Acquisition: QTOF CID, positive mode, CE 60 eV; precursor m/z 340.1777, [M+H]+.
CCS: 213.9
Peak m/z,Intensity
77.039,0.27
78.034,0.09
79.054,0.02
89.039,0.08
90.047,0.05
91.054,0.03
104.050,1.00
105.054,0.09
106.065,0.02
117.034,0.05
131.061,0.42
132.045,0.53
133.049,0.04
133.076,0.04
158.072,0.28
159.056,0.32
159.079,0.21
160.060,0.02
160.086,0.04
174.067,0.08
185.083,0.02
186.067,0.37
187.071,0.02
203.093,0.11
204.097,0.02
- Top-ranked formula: C18H21N5O2
- Translate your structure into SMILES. C(=O)(NC1CCC(=O)NC1C1CC1)c1ccc(-n2cncn2)cc1C
